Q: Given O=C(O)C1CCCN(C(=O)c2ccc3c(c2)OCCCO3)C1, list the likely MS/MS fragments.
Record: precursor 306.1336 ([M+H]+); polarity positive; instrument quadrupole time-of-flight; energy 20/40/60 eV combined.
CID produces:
strong (>30%): 177.055
medium (5-30%): 121.029 137.024 149.024 306.134
weak (<5%): 77.039 93.070 107.013 288.123
